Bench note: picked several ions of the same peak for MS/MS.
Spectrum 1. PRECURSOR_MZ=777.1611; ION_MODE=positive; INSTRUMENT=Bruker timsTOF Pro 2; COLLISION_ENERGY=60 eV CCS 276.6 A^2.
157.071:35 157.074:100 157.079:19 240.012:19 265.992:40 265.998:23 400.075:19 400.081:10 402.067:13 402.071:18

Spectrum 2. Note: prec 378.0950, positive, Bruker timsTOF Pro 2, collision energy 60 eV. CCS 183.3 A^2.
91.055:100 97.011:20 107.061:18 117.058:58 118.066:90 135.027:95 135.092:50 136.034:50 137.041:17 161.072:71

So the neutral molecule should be 377.0859 from 777.1611 as [2M+Na]+, 377.0877 from 378.0950 as [M+H]+.
Question: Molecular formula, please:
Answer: C17H19N3O3S2
Question: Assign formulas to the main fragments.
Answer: from the [2M+Na]+ precursor, 157.074 C8H10N2Na+
Question: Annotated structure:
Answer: CC1CC(NC(=O)Nc2cccc(C3CC3)n2)c2ccsc2S1(=O)=O
